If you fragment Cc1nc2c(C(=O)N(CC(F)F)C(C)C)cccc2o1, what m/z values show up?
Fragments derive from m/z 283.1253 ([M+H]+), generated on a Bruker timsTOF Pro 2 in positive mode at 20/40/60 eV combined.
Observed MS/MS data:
mz & RelativeIntensity \\
160.0397 & 100 \\
132.0448 & 31 \\
91.0181 & 10 \\
106.0291 & 10 \\
104.0498 & 4 \\
78.0338 & 2 \\
241.0784 & 2 \\
Collision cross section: 159.0
